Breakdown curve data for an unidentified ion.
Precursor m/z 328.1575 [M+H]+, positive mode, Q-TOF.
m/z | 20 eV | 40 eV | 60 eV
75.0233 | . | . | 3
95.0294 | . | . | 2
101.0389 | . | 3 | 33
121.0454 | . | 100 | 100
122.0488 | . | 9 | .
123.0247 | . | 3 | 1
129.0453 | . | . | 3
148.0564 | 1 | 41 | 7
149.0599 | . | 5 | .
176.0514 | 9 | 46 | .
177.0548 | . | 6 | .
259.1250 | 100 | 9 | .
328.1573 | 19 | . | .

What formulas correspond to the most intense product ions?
259.1250 C15H16FN2O+; 176.0514 C10H7FNO+; 148.0564 C9H7FN+
Formula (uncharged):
C17H18FN5O
Identify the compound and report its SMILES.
Fc1ccc(-c2nc(CN3CCCC3Cn3cncn3)co2)cc1
